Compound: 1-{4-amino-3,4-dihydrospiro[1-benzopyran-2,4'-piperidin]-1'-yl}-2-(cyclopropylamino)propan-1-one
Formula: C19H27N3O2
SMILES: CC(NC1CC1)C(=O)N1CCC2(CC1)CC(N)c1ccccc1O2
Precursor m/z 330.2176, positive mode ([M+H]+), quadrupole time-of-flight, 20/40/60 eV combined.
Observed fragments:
# high [above 30% of base peak]
313.192, 185.097, 107.050, 84.081
# mid [5-30%]
200.108, 157.064, 144.057, 91.055
CCS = 185.6
